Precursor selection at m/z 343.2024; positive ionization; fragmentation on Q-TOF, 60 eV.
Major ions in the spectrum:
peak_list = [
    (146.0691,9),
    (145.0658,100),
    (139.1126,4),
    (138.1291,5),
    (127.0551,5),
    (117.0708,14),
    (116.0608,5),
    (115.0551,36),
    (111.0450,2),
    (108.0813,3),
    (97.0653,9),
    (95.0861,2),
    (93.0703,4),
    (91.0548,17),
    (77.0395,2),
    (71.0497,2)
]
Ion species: [M+H]+
What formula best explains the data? C20H26N2O3
Inferred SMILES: Cc1oc2ccccc2c1CNC(=O)N1CC(C)(C)C1C1CCCO1
